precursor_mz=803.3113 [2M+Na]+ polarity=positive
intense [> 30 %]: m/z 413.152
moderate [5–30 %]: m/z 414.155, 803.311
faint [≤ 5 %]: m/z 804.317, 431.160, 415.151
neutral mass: 390.1613
formula: C20H26N2O4S
instrument: Bruker timsTOF Pro 2
collision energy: 20 eV
ccs: 280.9
